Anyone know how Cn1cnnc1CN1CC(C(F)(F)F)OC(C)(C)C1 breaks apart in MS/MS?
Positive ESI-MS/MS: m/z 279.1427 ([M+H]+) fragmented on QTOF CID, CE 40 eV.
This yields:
124.038:4 [C4H5F3N+]  138.054:4 [C5H7F3N+]  140.032:9 [C4H5F3NO+]  154.048:5 [C5H7F3NO+]  166.085:6 [C7H11F3N+]  196.095:100 [C8H13F3NO+]
CCS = 162.8
